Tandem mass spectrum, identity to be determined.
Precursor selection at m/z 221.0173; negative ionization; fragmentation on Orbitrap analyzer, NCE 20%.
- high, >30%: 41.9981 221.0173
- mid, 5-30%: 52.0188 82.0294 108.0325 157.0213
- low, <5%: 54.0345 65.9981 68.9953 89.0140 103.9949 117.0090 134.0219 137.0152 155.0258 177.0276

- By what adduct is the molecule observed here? [M-H]-
- What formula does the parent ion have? C7H4F3N2O3-
- Peak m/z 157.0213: C6H3F2N2O-
- Which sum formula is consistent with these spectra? C7H5F3N2O3
- Which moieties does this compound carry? carboxylic acid, trifluoromethyl
- Structure, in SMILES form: O=C(O)C1CC1c1nc(C(F)(F)F)no1
